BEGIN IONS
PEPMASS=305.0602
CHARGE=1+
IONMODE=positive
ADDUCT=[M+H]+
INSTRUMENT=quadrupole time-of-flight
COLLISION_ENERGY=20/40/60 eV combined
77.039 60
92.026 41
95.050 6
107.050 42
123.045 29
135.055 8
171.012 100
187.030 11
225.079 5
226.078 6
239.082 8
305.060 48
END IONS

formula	C14H12N2O4S
smiles	COc1ccc(S(=O)(=O)Nc2noc3ccccc23)cc1
name	N-(1,2-benzoxazol-3-yl)-4-methoxybenzene-1-sulfonamide
